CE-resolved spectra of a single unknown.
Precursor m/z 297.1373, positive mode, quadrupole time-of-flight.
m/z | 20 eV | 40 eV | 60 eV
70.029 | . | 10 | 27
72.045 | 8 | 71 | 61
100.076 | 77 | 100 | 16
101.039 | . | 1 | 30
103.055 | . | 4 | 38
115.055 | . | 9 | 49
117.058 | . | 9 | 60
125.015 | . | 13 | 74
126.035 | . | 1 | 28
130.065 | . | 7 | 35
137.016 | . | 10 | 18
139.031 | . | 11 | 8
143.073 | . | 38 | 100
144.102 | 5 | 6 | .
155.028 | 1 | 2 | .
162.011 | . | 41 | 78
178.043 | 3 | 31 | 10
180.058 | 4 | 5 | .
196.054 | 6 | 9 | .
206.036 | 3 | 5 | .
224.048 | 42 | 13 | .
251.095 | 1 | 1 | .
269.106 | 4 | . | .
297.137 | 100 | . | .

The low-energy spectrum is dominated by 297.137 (C15H22ClN2O2+), the high-energy spectrum by 143.073 (C10H9N+).
adduct	[M+H]+
fragments	224.048 C11H11ClNO2+; 178.043 C10H9ClN+; 162.011 C9H5ClN+; 143.073 C10H9N+; 139.031 C8H8Cl+; 137.016 C8H6Cl+; 130.065 C9H8N+; 125.015 C7H6Cl+
formula	C15H21ClN2O2
smiles	CCN(CC)C(=O)N1CCOC(c2cccc(Cl)c2)C1
